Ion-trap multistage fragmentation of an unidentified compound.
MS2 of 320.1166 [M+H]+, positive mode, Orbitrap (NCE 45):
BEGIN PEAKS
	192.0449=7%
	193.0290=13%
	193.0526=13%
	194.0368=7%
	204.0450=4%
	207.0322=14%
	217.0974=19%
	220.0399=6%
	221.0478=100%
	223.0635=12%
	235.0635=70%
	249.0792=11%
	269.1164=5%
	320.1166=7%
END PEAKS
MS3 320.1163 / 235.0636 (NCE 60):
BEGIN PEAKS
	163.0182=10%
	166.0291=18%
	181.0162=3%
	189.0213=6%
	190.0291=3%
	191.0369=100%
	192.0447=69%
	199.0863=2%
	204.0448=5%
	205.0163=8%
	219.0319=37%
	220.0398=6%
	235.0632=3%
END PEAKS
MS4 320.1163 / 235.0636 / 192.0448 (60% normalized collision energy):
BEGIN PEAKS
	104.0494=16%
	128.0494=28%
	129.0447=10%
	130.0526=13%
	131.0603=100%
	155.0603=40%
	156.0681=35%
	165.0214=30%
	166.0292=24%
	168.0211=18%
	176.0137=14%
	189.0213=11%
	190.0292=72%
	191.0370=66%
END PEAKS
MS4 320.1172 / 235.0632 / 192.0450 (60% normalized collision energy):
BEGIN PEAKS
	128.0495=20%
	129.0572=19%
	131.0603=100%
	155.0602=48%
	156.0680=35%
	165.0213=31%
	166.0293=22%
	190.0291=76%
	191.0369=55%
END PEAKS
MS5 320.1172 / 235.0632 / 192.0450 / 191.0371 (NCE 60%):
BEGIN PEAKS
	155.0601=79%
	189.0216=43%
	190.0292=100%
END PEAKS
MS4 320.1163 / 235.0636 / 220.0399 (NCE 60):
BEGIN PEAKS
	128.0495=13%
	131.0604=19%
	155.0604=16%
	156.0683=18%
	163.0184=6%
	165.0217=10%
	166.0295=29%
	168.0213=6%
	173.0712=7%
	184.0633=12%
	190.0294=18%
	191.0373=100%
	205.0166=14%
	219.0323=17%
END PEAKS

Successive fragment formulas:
C16H19ClN3O2+, minus C4H7NO gives C12H12ClN2O+, minus C2H3O gives C10H9ClN2+, minus H gives C10H8ClN2+
C16H19ClN3O2+, minus C4H7NO gives C12H12ClN2O+, minus CH3 gives C11H9ClN2O+
{"formula": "C16H18ClN3O2", "smiles": "COc1ccc2ncc(Cl)c(N(C)CC(=O)NC3CC3)c2c1"}
